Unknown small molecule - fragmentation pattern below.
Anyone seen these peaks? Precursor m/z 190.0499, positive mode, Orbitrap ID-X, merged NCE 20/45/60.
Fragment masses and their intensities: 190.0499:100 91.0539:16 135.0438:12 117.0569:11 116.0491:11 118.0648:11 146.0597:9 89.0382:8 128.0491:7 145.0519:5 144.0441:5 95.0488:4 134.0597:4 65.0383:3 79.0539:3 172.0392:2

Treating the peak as [M+H]+ leaves a neutral of 190.0499 - 1.0073 = 189.0426 Da.
With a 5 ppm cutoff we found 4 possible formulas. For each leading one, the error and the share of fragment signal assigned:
C10H7NO3 +0.2 ppm, 100%
C8H9F2NS +1.3 ppm, 47%
C5H8ClN5O +4.7 ppm, 3%
The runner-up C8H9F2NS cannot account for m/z 146.0597, which C10H7NO3 explains as C9H8NO+.
Since C10H7NO3 explains more fragment intensity than any rival, it was chosen (+0.2 ppm, RDBE 8).
Assigned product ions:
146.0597 C9H8NO+, loss of carbon dioxide (CO2)
118.0648 C8H8N+, loss of C2O3
117.0569 C8H7N+, loss of C2HO3
116.0491 C8H6N+, loss of C2H2O3
89.0382 C7H5+, loss of C3H3NO3
Annotation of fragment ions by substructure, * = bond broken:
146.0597 *c1cccc(-c2cnco2)c1
Final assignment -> 3-(1,3-oxazol-5-yl)benzoic Acid, C10H7NO3, O=C(O)c1cccc(-c2cnco2)c1
Alternative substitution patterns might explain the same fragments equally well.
